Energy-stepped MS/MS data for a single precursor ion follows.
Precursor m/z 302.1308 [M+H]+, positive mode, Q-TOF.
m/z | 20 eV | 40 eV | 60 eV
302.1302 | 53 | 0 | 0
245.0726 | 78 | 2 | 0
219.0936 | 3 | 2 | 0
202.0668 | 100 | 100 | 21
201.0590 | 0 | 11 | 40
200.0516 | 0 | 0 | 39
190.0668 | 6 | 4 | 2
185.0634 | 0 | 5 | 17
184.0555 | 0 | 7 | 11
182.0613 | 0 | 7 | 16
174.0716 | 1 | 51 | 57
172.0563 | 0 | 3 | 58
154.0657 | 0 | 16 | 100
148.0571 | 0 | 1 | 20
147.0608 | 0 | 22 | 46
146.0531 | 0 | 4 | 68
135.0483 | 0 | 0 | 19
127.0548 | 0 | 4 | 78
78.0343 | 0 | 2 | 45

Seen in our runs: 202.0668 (C12H9FNO+) tops the low-energy scan, 154.0657 (C11H8N+) tops the high-energy scan.
Q: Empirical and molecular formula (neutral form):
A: C16H16FN3O2
Q: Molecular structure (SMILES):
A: O=C(NCc1cccnc1Oc1cccc(F)c1)NC1CC1
